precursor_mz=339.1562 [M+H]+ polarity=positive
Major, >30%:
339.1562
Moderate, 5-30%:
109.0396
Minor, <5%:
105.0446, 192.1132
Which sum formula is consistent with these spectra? C17H18N6O2
Write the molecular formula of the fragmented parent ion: C17H19N6O2+
Give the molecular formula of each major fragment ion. 192.1132 C10H14N3O+, 109.0396 C5H5N2O+
Which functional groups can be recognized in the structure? amide; pyridine; piperidine; pyrazole
Suggested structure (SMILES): Cn1nccc1C(=O)N1CCCCC1c1nc(-c2ccncc2)no1
Which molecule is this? 4-{5-[1-(1-METHYL-1H-PYRAZOLE-5-CARBONYL)PIPERIDIN-2-YL]-1,2,4-OXADIAZOL-3-YL}PYRIDINE
Instrument: Orbitrap ID-X
Energy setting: NCE 20%
